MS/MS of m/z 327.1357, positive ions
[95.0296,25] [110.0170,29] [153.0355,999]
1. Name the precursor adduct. [M+H]+
2. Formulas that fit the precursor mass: C15H19FN2O5 (+1.9 ppm), C13H24FO6P (-3.2 ppm), C12H23FN2O5S (-8.4 ppm), C19H19FN2S (+9.6 ppm); 53 CHNOPSFCl formulas within 10 ppm
3. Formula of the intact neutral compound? C15H19FN2O5
4. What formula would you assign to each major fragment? 153.0355 C8H6FO2+
5. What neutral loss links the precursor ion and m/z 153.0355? C7H14N2O3
6. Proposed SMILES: c1(OC)ccc(C(=O)N2CC(O)C(N(C)CC(=O)O)C2)c(F)c1
7. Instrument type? Bruker timsTOF Pro 2
8. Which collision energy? 40 eV
9. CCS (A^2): 172.6
